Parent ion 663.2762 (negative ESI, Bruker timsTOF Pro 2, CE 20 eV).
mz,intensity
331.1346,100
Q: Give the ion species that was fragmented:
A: [2M-H]-
Q: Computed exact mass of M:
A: 332.1419
Q: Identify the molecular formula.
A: C15H20N6OS
